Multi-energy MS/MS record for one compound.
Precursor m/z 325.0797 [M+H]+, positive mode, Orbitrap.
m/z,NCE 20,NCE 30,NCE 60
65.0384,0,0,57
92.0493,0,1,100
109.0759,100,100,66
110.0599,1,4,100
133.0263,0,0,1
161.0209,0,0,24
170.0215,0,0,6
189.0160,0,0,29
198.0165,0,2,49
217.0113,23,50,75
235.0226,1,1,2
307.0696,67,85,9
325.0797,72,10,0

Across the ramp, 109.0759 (C6H9N2+) is the base peak at the low end and 92.0493 (C6H6N+) at the high end.
FRAGMENTS	307.0696 C15H10F3N2O2+; 217.0113 C9H4F3O3+; 198.0165 C9H3F3NO+; 189.0160 C8H4F3O2+; 161.0209 C7H4F3O+; 109.0759 C6H9N2+; 92.0493 C6H6N+
FORMULA	C15H11F3N2O3
CLASS	Trifluoromethylbenzenes
SMILES	Cc1cccc(NC(=O)c2ccc(C(F)(F)F)cc2C(=O)O)n1
